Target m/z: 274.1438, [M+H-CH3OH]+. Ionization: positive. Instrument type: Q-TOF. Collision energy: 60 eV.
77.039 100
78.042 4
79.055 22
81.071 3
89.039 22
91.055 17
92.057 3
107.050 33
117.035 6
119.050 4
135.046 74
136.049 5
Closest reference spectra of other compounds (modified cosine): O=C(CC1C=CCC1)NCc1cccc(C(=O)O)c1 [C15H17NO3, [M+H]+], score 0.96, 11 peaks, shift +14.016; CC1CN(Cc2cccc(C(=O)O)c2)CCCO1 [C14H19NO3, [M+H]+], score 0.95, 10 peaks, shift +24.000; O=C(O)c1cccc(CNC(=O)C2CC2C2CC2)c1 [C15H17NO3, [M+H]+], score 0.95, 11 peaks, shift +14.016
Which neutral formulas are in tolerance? C17H23NO4 (+0.1 ppm), C12H24ClN5O2 (+2.9 ppm), C11H24N5O3P (+3.5 ppm), C18H19N5 (-4.3 ppm), C15H22F3NO2 (+8.1 ppm); 17 CHNOPSFCl formulas within 10 ppm
Q: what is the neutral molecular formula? C17H23NO4
Which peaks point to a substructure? 91.055 = benzyl/tropylium, 77.039 = phenyl
Enter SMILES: COC1CCCC(CC(=O)NCc2cccc(C(=O)O)c2)C1
